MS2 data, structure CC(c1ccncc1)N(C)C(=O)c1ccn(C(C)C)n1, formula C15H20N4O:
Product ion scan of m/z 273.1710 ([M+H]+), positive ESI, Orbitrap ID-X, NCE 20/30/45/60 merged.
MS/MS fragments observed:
strong (>30%): 95.0239 121.0760 136.0996 273.1713
medium (5-30%): 80.0494 94.0650 106.0651 107.0729 135.0918 137.0711 168.1133
weak (<5%): 56.0495 150.1027
